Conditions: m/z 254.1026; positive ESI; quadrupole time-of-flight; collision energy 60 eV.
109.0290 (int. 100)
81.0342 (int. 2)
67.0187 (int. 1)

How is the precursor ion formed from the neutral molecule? [M+H]+. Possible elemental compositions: C12H15NO5 (+1.2 ppm), C13H11N5O (-4.1 ppm), C7H16ClN5O3 (+4.6 ppm); 10 CHNOPSFCl formulas within 10 ppm. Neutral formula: C12H15NO5. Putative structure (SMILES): Cc1occc1C(=O)N1CCCC(O)(C(=O)O)C1.
